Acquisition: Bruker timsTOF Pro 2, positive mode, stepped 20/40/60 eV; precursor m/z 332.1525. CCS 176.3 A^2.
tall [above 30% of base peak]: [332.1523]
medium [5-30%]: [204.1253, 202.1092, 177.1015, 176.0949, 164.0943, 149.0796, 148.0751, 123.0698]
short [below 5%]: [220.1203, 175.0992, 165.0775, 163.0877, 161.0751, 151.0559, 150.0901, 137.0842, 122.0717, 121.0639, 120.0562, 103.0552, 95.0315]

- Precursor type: [M+H]+
- Monoisotopic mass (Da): 331.1445
- Composition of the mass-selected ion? C16H19FN5O2+
- Give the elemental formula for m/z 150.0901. C9H12NO+
- Lost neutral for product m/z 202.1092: C6H7FO2
- Molecular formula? C16H18FN5O2
- Give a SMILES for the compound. CCc1cc(NCC(O)COc2cccc(F)c2)n2ncnc2n1
- Assigned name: 1-({5-ethyl-[1,2,4]triazolo[1,5-a]pyrimidin-7-yl}amino)-3-(3-fluorophenoxy)propan-2-ol
